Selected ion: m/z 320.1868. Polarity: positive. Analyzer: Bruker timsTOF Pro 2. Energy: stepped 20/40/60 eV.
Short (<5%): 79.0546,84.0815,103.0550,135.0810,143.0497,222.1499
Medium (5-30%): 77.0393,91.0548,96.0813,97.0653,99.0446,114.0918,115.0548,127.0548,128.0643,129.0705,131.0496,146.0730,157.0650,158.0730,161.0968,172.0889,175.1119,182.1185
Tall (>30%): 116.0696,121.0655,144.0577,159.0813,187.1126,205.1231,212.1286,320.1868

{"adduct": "[M+H]+", "precursor_ion": "C18H26NO4+", "fragments": "212.1286 C11H18NO3+, 205.1231 C13H17O2+, 187.1126 C13H15O+, 161.0968 C11H13O+, 159.0813 C11H11O+, 144.0577 C10H8O+, 121.0655 C8H9O+, 116.0696 C5H10NO2+", "formula": "C18H25NO4", "rdbe": "7", "name": "N-{[4-(4-methoxyphenyl)oxan-4-yl]methyl}oxolane-3-carboxamide", "smiles": "COc1ccc(C2(CNC(=O)C3CCOC3)CCOCC2)cc1"}
